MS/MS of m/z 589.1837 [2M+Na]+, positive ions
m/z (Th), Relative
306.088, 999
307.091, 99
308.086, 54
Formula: C14H18ClNO3
Precursor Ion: C28H36Cl2N2NaO6+
Instrument: Bruker timsTOF Pro 2
Collision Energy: 40 eV
Ccs: 255.3
